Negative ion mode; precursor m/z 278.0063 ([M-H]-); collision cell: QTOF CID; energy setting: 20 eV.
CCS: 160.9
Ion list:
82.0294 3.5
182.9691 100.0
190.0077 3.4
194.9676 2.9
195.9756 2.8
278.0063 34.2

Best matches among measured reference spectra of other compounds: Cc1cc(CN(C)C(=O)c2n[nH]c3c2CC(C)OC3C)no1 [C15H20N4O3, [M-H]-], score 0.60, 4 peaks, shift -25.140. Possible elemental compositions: C11H9N3O2S2 (-0.2 ppm), C8H7F2N3O4S (+3.7 ppm), C8H2FN7O4 (-5.9 ppm), C7H10Cl2F3N3O (-6.2 ppm), C10H6ClN5O3 (-8.4 ppm); 47 CHNOPSFCl formulas within 10 ppm. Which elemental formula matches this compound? C11H9N3O2S2. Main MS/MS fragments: 182.9691 C6H3N2OS2-, 82.0294 C4H4NO-. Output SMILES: Cc1cc(CSc2nc3sccc3c(=O)[nH]2)no1.
